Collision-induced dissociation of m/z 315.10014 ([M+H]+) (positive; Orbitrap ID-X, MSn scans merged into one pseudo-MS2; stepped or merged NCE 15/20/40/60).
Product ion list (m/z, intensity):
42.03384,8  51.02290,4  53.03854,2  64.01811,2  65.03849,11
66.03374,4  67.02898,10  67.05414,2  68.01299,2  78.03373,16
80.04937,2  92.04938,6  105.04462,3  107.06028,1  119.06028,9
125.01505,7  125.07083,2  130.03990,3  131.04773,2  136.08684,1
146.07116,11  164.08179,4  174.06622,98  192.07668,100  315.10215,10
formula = C16H15ClN4O
smiles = Cc1cc(C)n2ncc(C(=O)NCc3ccc(Cl)cc3)c2n1
